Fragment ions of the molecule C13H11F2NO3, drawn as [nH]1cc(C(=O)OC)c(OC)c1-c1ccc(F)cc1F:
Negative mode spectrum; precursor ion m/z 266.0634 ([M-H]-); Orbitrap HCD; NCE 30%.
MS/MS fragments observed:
221.029 / 6 (C11H5F2NO2-) | 231.034 / 11 (C12H6FNO3-) | 251.040 / 100 (C12H7F2NO3-)
